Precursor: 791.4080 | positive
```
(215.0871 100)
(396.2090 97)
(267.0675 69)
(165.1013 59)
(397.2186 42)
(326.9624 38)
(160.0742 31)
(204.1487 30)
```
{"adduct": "[2M+H]+", "formula": "C23H26FN3O2", "precursor_ion": "C46H53F2N6O4+", "groups": "alcohol, secondary amine, benzene ring, imidazole, aryl fluoride", "smiles": "c1cccc(F)c1COc1ccc(CNC2CC(Cn3ccnc3)CC2O)cc1", "name": "rac-(1R,2R)-2-[({4-[(2-fluorophenyl)methoxy]phenyl}methyl)amino]-4-[(1H-imidazol-1-yl)methyl]cyclopentan-1-ol", "instrument": "Bruker timsTOF Pro 2", "collision_energy": "60 eV", "ccs": "263.6"}
